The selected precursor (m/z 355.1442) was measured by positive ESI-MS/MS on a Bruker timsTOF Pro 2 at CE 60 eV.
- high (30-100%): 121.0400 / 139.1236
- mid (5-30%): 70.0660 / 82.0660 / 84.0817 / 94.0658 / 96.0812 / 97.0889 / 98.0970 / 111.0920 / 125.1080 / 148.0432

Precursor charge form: [M+H]+. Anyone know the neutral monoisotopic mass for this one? 354.1362. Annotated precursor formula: C15H23N4O4S+. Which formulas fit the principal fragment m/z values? 139.1236 C8H15N2+, 121.0400 C6H5N2O+, 96.0812 C6H10N+. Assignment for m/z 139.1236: C8H15N2+. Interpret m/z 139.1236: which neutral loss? C7H8N2O4S. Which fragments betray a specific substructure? 84.0817 = tetrahydropyridinium (piperidine type). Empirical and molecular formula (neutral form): C15H22N4O4S. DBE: 7. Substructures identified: tertiary amine; sulfonamide; piperidine; furan. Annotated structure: CCN(C1CCN(Cc2nc(-c3ccco3)no2)CC1)S(C)(=O)=O.
